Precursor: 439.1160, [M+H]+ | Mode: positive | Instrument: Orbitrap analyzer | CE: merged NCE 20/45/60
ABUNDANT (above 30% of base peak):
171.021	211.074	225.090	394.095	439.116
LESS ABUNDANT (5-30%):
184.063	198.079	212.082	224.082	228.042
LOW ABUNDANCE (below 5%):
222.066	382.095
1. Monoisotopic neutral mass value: 438.1095
2. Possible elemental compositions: C11H25F2N6O4PS2 (+0.7 ppm), C22H19ClN4O4 (-1.7 ppm), C18H28FO5PS2 (-2.9 ppm); 148 CHNOPSFCl formulas within 5 ppm
3. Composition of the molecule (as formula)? C22H19ClN4O4
4. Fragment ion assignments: 394.095 C21H17ClN3O3+; 382.095 C20H17ClN3O3+; 228.042 C10H11ClNO3+; 224.082 C13H10N3O+; 222.066 C13H8N3O+; 212.082 C12H10N3O+; 171.021 C8H8ClO2+
5. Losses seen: CH3NO (formamide (or NH3 + CO)) to 394.095
6. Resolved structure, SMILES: COc1cc(CNc2cccc(-c3nc4ncccc4o3)c2)cc(Cl)c1OCC(N)=O
